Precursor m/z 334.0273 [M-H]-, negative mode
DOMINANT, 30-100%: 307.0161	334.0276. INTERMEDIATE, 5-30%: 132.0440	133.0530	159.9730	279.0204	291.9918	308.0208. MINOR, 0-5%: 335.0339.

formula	C14H11Cl2N5O
precursor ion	C14H10Cl2N5O-
fragments	307.0161 C13H9Cl2N4O-; 291.9918 C12H6Cl2N4O-; 279.0204 C12H9Cl2N4-; 159.9730 C6H4Cl2N-; 132.0440 C8H6NO-
smiles	Clc1ccc(NC(=O)CN(C)c2nccnc2C#N)cc1Cl
instrument	Bruker timsTOF Pro 2
collision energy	20 eV
ccs	175.8
